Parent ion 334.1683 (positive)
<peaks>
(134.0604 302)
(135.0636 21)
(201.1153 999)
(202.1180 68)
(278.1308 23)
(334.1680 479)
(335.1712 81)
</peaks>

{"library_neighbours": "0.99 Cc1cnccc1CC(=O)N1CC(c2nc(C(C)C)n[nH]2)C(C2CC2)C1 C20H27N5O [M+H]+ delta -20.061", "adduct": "[M+H]+", "formula": "C16H20FN5O2", "fragments": "201.1153 C8H14FN4O+; 134.0604 C8H8NO+", "smiles": "Cc1ccc(CC(=O)NCC2CC(F)CN2c2nnc(C)o2)cn1", "instrument": "Bruker timsTOF Pro 2", "collision_energy": "20 eV", "ccs": "172.8"}
